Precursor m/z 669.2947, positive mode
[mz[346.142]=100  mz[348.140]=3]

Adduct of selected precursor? [2M+Na]+. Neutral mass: 323.1521. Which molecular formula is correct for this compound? C20H21NO3. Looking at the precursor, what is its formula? C40H42N2NaO6+. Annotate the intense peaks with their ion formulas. 346.142 C20H21NNaO3+. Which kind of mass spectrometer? Bruker timsTOF Pro 2. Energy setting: 40 eV. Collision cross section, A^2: 254.9.
